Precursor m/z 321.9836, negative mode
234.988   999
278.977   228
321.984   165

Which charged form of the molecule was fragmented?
[M-H]-
MolecularFormula:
C12H10BrN3O3
Unsaturation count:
9
Which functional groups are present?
amide, benzene ring, pyrimidine, aryl bromide
Predicted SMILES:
N(C(=O)c1cn(C)c(=O)[nH]c1=O)c1cccc(Br)c1
Instrument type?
Bruker timsTOF Pro 2
Energy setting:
20 eV
CCS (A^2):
165.2
